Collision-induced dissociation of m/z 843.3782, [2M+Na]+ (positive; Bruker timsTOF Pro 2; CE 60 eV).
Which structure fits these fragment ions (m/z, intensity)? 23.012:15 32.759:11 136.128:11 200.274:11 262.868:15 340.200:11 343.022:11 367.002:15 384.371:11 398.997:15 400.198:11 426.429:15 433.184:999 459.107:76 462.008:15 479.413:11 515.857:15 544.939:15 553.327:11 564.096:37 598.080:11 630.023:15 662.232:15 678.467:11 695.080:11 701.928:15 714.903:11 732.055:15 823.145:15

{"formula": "C22H26N4O4", "fragments": "433.184 C22H26N4NaO4+", "name": "N-{[6-(morpholin-4-yl)pyridin-3-yl]methyl}-2-[3-(2-oxopyrrolidin-1-yl)phenoxy]acetamide", "smiles": "O=C(COc1cccc(N2CCCC2=O)c1)NCc1ccc(N2CCOCC2)nc1"}
